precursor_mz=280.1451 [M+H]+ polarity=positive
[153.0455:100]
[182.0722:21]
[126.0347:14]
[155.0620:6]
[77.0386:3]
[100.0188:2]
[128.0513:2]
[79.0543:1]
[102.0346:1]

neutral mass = 279.1372
formula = C17H17N3O
fragments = 182.0722 C11H8N3+; 155.0620 C10H7N2+; 153.0455 C10H5N2+; 126.0347 C9H4N+
diagnostic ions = 77.0386 = phenyl
rdbe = 11
smiles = N#Cc1cc(N2CCC3(CCOC3)C2)nc2ccccc12
instrument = Bruker timsTOF Pro 2
collision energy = 60 eV
ccs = 169.8
